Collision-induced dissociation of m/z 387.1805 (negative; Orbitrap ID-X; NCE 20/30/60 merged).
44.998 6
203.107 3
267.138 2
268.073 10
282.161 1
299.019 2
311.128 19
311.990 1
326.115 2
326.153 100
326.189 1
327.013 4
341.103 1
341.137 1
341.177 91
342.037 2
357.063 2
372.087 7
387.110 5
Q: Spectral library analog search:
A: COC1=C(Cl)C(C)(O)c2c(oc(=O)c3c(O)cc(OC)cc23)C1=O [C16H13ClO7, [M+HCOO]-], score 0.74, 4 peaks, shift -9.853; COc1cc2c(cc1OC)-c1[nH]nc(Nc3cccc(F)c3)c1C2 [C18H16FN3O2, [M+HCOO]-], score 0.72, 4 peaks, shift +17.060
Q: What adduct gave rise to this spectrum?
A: [M+HCOO]-
Q: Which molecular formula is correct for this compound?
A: C21H26O4
Q: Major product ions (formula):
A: 326.153 C20H22O4-, 311.128 C19H19O4-, 268.073 C16H12O4-
Q: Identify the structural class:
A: Steroids and steroid derivatives
Q: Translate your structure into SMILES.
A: c12c(OC)c(C(C)C)cc(O)c1C1(C)CCC3=C(COC3=O)C1CC2
Q: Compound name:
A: Neotriptophenolide
Q: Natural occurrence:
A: Tripterygium wilfordii, Tripterygium hypoglaucum
